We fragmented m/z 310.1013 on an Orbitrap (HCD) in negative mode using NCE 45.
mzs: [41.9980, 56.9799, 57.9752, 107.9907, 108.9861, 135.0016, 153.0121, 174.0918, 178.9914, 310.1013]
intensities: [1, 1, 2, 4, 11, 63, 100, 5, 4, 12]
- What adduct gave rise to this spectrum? [M-H]-
- State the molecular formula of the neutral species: C17H17N3OS
- Functional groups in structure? amide; benzene ring
- Please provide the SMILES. CCC(C)c1ccccc1NC(=O)c1ccc2nsnc2c1
